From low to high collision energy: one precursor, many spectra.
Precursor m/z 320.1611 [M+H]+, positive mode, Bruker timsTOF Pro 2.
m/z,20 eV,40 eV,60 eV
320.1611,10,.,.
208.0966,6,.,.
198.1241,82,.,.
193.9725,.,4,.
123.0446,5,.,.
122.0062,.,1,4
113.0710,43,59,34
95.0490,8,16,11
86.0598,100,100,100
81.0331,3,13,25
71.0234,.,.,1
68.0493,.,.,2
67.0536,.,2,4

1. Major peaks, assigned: 198.1241 C9H16N3O2+, 113.0710 C5H9N2O+, 95.0490 C6H7O+, 86.0598 C4H8NO+, 81.0331 C5H5O+
2. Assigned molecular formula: C16H21N3O4
3. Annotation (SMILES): CC(C)c1nnc(C2COCCN2C(=O)CCc2ccoc2)o1
